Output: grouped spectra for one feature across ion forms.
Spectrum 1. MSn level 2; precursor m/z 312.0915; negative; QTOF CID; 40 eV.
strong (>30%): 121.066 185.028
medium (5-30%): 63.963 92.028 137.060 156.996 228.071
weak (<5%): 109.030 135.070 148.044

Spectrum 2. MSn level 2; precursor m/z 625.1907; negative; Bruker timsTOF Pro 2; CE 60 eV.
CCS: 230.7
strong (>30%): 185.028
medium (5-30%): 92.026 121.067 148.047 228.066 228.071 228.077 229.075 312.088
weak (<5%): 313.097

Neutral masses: 313.0988 from 312.0915 as [M-H]-; 313.0990 from 625.1907 as [2M-H]-.
{"formula": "C14H19NO5S", "fragments": "from the [M-H]- precursor, 228.071 C10H14NO3S-, 185.028 C8H9O3S-, 121.066 C8H9O-, 92.028 C6H4O-, 63.963 O2S-", "smiles": "CCOc1cccc(S(=O)(=O)N(CC)C2(C(=O)O)CC2)c1"}
